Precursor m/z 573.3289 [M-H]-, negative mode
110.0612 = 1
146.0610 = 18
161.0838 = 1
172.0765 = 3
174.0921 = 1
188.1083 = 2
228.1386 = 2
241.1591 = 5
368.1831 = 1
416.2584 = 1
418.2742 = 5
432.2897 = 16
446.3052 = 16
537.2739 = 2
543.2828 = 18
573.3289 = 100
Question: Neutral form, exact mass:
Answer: 574.3382
Question: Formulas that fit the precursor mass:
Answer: C25H49F3N4O5S (-2.4 ppm), C31H56ClO3PS (-2.5 ppm), C33H45F3N2O3 (-3.6 ppm), C25H48Cl2N10O (-4.8 ppm); 127 CHNOPSFCl formulas within 5 ppm
Question: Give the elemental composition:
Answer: C33H45F3N2O3
Question: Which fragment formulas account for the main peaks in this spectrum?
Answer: 543.2828 C31H38F3N2O3-; 446.3052 C28H39F3N-; 432.2897 C29H38NO2-; 418.2742 C28H36NO2-; 241.1591 C17H21O-; 172.0765 C11H10NO-; 146.0610 C9H8NO-
Question: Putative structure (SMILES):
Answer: CC1(C)CCC2(C(=O)NCC(F)(F)F)CCC3(C)C(C(=O)CC4C5(C)C=C(C#N)C(=O)C(C)(C)C5CCC43C)C2C1
Question: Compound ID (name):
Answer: CDDO-dhTFEA
Question: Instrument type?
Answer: Orbitrap ID-X
Question: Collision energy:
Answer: merged NCE 20/60
